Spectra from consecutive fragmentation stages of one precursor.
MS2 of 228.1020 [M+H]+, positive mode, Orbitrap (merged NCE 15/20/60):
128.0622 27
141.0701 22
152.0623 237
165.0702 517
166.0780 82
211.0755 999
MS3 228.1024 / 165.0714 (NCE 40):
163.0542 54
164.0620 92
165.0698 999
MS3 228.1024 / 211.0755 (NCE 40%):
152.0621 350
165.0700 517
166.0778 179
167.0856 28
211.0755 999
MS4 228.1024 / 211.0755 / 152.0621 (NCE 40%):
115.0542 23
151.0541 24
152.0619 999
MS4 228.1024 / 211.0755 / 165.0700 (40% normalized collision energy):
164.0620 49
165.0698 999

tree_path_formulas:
C14H14NO2+, minus H3N gives C14H11O2+, minus C2H3O2 gives C12H8+
C14H14NO2+, minus H3N gives C14H11O2+, minus CH2O2 gives C13H9+
1. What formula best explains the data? C14H13NO2
2. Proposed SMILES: c1cc(CN)ccc1-c1cccc(C(=O)O)c1
